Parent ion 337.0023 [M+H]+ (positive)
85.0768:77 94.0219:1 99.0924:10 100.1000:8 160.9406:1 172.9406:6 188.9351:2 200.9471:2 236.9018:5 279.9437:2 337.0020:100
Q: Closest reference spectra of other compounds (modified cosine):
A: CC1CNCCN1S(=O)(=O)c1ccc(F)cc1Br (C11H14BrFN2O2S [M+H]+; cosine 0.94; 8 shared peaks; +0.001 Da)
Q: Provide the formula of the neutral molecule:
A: C11H14BrFN2O2S
Q: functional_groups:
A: secondary amine; sulfonamide; benzene ring; piperazine; aryl fluoride; aryl bromide
Q: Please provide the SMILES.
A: CC1CNCCN1S(=O)(=O)c1c(F)cccc1Br
Q: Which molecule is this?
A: 1-(2-bromo-6-fluorobenzenesulfonyl)-2-methylpiperazine
Q: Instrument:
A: Bruker timsTOF Pro 2
Q: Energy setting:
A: 20/40/60 eV combined
Q: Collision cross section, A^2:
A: 158.6
